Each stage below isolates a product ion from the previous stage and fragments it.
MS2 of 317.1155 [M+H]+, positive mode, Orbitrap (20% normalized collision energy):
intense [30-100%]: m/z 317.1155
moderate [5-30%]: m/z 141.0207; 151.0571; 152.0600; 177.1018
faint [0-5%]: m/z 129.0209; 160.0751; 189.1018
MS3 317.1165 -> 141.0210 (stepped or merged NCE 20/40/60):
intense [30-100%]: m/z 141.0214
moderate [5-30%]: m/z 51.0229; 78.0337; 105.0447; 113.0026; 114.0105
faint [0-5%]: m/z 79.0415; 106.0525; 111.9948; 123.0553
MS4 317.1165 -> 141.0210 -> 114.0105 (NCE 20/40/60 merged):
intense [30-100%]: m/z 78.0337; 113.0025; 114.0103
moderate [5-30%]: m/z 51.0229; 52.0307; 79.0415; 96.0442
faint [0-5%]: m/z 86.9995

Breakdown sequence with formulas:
C16H18ClN4O+ -(C10H12N2O)-> C6H6ClN2+ -(CHN)-> C5H5ClN+
FORMULA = C16H17ClN4O
NAME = 2-{[1-(3-chloropyridin-4-yl)azetidin-3-yl]methyl}-2H,3H,5H,6H,7H-cyclopenta[c]pyridazin-3-one
SMILES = n1c2c(cc(=O)n1CC1CN(c3ccncc3Cl)C1)CCC2
